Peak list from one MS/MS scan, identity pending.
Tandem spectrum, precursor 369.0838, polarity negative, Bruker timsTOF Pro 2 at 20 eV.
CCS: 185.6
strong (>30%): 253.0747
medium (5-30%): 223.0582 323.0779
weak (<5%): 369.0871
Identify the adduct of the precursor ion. [M+HCOO]-. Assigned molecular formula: C13H16ClF3N2O2. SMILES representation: Cn1cc(Cl)cc1C(=O)N1CCCCC1C(O)C(F)(F)F. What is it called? 1-[1-(4-chloro-1-methyl-1H-pyrrole-2-carbonyl)piperidin-2-yl]-2,2,2-trifluoroethan-1-ol.
